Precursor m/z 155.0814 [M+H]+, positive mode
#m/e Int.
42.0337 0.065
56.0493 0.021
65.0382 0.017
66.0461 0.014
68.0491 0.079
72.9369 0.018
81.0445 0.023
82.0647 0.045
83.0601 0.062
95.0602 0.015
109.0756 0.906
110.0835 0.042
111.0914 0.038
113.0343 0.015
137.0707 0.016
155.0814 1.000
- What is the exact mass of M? 154.0742
- Formula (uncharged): C7H10N2O2
- SMILES: Cc1cc(CC(=O)O)n(C)n1
- Which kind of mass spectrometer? Orbitrap ID-X
- Which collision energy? merged NCE 20/30/45/60
